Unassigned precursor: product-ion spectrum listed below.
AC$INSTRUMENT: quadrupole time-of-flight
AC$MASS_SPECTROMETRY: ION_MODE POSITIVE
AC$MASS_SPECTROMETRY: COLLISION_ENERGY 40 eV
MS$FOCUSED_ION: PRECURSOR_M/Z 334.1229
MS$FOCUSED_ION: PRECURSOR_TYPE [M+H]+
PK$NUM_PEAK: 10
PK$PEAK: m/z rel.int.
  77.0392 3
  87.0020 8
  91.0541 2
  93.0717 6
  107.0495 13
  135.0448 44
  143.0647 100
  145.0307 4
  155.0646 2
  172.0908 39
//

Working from [M+H]+: M = 334.1229 - 1.0073 = 333.1156 Da.
Of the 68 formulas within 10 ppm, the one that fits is C16H19N3O3S (+2.7 ppm, RDBE 9).
Main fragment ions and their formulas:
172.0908 C7H14N3S+, loss of C9H6O3
143.0647 C6H11N2S+, loss of C10H9NO3
135.0448 C8H7O2+, loss of C8H13N3OS
107.0495 C7H7O+, loss of C9H13N3O2S
87.0020 C2H3N2S+, loss of C14H17NO3
Matched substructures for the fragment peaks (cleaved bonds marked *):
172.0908 *NCc1nnc(C(C)(C)C)s1
143.0647 *c1nnc(C(C)(C)C)s1
135.0448 *Cc1ccc(C(=O)O)cc1
107.0495 *C(=O)c1ccc(*)cc1
Our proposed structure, CC(C)(C)c1nnc(CNC(=O)Cc2ccc(C(=O)O)cc2)s1, matches the formula C16H19N3O3S.
